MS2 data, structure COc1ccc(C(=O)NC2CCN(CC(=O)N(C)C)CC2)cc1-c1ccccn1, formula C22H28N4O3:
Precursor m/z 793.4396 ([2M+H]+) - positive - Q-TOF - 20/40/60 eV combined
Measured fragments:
# m/e;INTENSITY;Ion
397.224;1.000;C22H29N4O3+
212.071;0.135;C13H10NO2+
281.129;0.069;C17H17N2O2+
324.171;0.064;C19H22N3O2+
